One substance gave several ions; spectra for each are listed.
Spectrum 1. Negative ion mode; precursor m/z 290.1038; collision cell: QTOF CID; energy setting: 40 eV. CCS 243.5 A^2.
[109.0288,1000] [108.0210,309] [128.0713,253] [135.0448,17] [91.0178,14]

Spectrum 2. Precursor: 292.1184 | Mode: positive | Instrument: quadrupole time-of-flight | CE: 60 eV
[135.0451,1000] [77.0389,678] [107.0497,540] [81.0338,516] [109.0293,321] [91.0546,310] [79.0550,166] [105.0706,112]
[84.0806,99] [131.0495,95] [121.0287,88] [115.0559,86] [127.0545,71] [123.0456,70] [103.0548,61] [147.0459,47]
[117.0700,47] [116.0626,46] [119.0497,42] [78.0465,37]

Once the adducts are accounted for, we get 291.1111 from 290.1038 as [M-H]-; 291.1111 from 292.1184 as [M+H]+.
Q: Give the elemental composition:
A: C15H17NO5
Q: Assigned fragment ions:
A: from the [M+H]+ precursor, 135.0451 C8H7O2+, 109.0293 C6H5O2+, 107.0497 C7H7O+, 81.0338 C5H5O+, 77.0389 C6H5+
Q: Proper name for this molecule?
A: 2-[N-(cyclopropylmethyl)-1-(2,3-dihydro-1,4-benzodioxin-2-yl)formamido]acetic acid
Q: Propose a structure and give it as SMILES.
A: O=C(O)CN(CC1CC1)C(=O)C1COc2ccccc2O1
